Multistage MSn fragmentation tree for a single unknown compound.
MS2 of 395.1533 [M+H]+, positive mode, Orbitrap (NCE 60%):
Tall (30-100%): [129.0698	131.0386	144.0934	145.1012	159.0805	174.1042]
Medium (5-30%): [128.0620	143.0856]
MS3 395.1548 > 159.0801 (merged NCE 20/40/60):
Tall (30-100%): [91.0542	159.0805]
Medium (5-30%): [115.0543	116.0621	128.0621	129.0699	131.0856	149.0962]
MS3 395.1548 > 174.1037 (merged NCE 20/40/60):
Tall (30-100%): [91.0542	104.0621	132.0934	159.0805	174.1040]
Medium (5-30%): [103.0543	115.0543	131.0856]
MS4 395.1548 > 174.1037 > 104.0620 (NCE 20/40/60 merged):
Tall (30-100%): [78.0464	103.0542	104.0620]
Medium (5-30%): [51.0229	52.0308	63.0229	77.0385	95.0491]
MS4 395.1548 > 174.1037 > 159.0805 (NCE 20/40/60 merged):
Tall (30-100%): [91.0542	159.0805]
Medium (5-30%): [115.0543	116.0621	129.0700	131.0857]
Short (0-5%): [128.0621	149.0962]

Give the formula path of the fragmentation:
C21H23N4O2S+ -(C10H12N4OS)-> C11H11O+
C21H23N4O2S+ -(C9H9N4OS)-> C12H14O+ -(C4H6O)-> C8H8+
C21H23N4O2S+ -(C9H9N4OS)-> C12H14O+ -(CH3)-> C11H11O+
1. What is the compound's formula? C21H22N4O2S
2. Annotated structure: Nn1c(COc2ccccc2)nnc1SCC(=O)c1ccc2c(c1)CCCC2
3. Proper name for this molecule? 2-{[4-amino-5-(phenoxymethyl)-4H-1,2,4-triazol-3-yl]sulfanyl}-1-(5,6,7,8-tetrahydro-2-naphthalenyl)ethanone
